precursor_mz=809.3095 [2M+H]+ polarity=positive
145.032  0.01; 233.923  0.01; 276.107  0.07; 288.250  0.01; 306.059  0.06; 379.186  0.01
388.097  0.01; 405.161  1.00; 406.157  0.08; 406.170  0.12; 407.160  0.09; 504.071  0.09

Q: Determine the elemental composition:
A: C19H24N4O4S
Q: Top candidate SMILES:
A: O=C(NC1CCS(=O)(=O)C1)c1nc(C(=O)N2CCCCCC2)c2ccccn12
Q: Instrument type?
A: Bruker timsTOF Pro 2
Q: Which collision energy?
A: 40 eV
Q: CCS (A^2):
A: 256.4
